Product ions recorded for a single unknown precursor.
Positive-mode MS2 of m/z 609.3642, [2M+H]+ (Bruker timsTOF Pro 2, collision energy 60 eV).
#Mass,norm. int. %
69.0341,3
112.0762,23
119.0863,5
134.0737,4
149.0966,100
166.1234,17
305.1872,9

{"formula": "C17H24N2O3", "smiles": "COc1ccc(C)cc1CCNC(=O)C1CC(C)CC(=O)N1"}
